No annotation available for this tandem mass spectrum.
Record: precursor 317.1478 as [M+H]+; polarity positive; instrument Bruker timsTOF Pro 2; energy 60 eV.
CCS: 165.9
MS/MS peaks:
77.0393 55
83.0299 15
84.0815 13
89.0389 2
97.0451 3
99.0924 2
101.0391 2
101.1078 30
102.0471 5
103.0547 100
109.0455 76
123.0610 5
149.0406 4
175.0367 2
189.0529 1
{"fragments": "103.0547 C8H7+; 101.1078 C5H13N2+; 84.0815 C5H10N+", "formula": "C15H19F3N2O2", "rdbe": "6", "groups": "amide, secondary amine, benzene ring, piperazine, trifluoromethyl", "smiles": "CC1CNCCN1C(=O)CCc1ccccc1OC(F)(F)F"}
